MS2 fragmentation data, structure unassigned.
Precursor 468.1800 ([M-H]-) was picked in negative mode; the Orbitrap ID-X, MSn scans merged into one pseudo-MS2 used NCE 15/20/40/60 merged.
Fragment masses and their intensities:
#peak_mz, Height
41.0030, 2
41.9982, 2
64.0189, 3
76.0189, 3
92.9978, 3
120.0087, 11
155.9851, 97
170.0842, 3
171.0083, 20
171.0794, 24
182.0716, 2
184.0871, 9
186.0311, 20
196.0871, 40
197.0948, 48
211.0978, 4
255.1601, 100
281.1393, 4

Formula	C24H28ClN5O3
Smiles	COc1cc(OC)c(NC(=O)Nc2ccc3nc(N4CCN(C)CC4)cc(C)c3c2)cc1Cl
Name	1-(5-chloro-2,4-dimethoxyphenyl)-3-[4-methyl-2-(4-methylpiperazin-1-yl)quinolin-6-yl]urea
